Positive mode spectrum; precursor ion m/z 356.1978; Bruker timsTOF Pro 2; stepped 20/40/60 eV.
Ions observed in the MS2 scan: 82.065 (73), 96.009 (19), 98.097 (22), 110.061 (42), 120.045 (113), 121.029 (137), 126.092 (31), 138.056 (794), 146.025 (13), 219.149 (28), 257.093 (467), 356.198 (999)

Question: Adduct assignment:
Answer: [M+H]+
Question: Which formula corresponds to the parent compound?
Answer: C20H25N3O3
Question: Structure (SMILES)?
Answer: CC(C)c1ocnc1C(=O)Nc1ccc(C(=O)N2CCCCC2C)cc1
